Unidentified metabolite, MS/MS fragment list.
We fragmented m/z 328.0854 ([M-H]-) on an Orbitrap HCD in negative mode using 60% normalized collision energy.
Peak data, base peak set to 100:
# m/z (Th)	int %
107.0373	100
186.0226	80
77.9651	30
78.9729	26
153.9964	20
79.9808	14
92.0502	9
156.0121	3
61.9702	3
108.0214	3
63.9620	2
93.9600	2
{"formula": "C14H19NO6S", "smiles": "COc1ccccc1S(=O)(=O)NCC1(C(=O)O)CCOCC1"}
